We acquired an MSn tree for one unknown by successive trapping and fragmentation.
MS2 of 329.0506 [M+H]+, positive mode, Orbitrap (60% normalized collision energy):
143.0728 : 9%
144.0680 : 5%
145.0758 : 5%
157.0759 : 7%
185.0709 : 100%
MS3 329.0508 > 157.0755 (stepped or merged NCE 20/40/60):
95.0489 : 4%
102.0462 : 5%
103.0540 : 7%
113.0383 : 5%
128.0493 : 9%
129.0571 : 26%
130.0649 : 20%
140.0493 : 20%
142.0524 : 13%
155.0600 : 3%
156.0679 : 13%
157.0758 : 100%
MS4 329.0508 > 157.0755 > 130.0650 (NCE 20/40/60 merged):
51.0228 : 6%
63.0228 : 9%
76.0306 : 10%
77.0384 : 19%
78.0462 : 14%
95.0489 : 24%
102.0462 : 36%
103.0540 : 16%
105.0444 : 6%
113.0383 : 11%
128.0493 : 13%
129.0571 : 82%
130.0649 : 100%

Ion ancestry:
C17H14ClN2OS+ -(C7H5ClOS)-> C10H9N2+ -(CHN)-> C9H8N+
Question: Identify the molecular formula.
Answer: C17H13ClN2OS
Question: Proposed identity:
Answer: 2-[(4-chlorophenyl)sulfanyl]-N-(5-quinolinyl)acetamide
Question: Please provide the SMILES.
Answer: O=C(CSc1ccc(Cl)cc1)Nc1cccc2ncccc12
